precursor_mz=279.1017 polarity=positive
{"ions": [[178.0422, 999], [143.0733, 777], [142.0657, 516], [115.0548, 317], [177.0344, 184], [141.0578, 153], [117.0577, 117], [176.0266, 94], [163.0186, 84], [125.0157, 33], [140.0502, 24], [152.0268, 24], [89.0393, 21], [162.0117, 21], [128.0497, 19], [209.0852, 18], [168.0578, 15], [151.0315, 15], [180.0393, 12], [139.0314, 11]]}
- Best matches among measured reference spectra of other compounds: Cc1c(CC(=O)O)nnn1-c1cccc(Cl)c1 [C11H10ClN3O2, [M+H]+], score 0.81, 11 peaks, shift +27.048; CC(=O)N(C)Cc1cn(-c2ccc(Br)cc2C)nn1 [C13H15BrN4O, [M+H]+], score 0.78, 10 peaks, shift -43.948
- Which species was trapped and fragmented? [M+H]+
- Which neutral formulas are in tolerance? C18H14O3 (+0.5 ppm), C8H12F2N6O3 (+1.9 ppm), C13H15ClN4O (+3.5 ppm), C8H15ClF4N4 (+8.2 ppm); 33 CHNOPSFCl formulas within 10 ppm
- Neutral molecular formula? C13H15ClN4O
- Which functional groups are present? amide, benzene ring, aryl chloride
- Enter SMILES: CC(=O)N(C)Cc1cn(-c2ccc(Cl)cc2C)nn1
- Which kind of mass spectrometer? Bruker timsTOF Pro 2
- Energy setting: 40 eV
- CCS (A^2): 165.1
